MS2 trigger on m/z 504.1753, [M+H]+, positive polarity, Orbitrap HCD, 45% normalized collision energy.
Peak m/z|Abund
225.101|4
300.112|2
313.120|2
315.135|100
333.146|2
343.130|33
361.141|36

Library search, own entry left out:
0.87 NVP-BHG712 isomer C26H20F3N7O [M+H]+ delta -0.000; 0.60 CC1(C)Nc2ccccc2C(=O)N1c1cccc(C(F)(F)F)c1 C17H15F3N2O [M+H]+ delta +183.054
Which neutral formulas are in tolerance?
C26H20F3N7O (-0.2 ppm), C21H31F5NO3PS (-0.4 ppm), C22H27FN7O2PS (+2.3 ppm); 179 CHNOPSFCl formulas within 5 ppm
Which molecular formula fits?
C26H20F3N7O
Fragment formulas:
343.130 C19H15N6O+, 225.101 C14H13N2O+
What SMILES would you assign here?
Cc1ccc(C(=O)Nc2cccc(C(F)(F)F)c2)cc1Nc1nc(-c2cccnc2)nc2c1cnn2C
Give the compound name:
NVP-BHG712
